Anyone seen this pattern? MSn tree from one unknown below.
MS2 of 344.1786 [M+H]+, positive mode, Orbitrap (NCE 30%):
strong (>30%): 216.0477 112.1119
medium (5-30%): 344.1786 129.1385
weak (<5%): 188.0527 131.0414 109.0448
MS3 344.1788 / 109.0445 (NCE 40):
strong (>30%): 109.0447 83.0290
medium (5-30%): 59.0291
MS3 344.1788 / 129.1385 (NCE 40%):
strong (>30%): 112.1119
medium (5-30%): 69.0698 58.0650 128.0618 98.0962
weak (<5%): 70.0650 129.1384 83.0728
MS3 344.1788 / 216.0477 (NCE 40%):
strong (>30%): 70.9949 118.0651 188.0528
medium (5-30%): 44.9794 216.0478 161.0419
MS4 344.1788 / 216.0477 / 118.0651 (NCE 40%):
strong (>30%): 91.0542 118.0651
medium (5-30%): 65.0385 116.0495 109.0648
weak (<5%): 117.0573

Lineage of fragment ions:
C19H26N3OS+, minus C12H9NOS gives C7H17N2+
C19H26N3OS+, minus C7H16N2 gives C12H10NOS+
formula: C19H25N3OS
smiles: Cc1ccc(-c2nc(CC(=O)NCC3CCN(C)CC3)cs2)cc1
